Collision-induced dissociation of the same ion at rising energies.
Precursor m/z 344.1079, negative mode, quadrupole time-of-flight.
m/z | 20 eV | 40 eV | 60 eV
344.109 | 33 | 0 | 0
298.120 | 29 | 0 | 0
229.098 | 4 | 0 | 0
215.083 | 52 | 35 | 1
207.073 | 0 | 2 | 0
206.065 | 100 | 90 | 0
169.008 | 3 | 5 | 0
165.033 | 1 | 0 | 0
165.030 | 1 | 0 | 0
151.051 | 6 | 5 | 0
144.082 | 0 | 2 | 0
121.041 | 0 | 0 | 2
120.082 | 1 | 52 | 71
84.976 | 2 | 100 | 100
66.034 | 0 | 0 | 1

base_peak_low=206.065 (C11H12NOS-); base_peak_high=84.976 (C3HOS-)
Adduct: [M-H]-
Fragments: 298.120 C16H16N3O3-; 215.083 C12H11N2O2-; 206.065 C11H12NOS-; 120.082 C8H10N-; 84.976 C3HOS-
Formula: C17H19N3O3S
Name: N-(2,3-dimethylphenyl)-3-(3-methyl-1,2-oxazole-5-carbonyl)-1,3-thiazolidine-4-carboxamide
Smiles: Cc1cc(C(=O)N2CSCC2C(=O)Nc2cccc(C)c2C)on1
